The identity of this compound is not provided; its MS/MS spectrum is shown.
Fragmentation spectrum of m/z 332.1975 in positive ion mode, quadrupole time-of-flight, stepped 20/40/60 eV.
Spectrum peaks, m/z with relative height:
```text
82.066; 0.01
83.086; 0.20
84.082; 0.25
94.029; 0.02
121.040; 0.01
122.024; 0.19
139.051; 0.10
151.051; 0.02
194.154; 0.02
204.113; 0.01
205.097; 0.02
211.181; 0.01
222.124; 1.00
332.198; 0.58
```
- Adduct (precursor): [M+H]+
- Give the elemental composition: C18H25N3O3
- Structure, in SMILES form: O=C(NC1CCN(C(=O)C2CCCCC2)CC1)c1cccnc1O
